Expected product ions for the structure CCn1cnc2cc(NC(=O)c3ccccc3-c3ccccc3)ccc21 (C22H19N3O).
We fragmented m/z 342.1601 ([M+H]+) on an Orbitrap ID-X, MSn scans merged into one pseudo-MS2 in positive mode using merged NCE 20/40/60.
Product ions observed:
(132.0556,6), (150.0463,6)
(152.0619,50), (153.0697,37)
(161.0947,9), (163.0865,6)
(181.0647,58), (342.1596,100)
